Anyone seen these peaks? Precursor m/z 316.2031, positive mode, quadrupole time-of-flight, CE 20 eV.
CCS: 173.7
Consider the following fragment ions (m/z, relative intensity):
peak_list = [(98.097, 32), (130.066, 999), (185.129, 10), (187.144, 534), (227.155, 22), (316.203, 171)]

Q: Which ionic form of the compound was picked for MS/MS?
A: [M+H]+
Q: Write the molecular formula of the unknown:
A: C18H25N3O2
Q: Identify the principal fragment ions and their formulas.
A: 187.144 C9H19N2O2+, 130.066 C9H8N+, 98.097 C6H12N+
Q: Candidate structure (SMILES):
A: CCNC(=O)OCC1CCCCN1Cc1cccc2[nH]ccc12
